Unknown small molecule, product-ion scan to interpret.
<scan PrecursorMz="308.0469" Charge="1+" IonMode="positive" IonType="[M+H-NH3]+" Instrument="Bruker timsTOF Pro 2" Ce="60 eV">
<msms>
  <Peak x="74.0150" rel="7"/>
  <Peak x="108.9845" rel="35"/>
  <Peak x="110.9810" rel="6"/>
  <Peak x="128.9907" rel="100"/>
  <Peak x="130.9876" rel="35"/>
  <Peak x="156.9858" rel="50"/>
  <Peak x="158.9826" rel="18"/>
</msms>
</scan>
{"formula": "C13H13ClF4N2O", "smiles": "NC1CCC(C(F)(F)F)N(C(=O)c2ccc(Cl)cc2F)C1", "name": "1-(4-chloro-2-fluorobenzoyl)-6-(trifluoromethyl)piperidin-3-amine"}
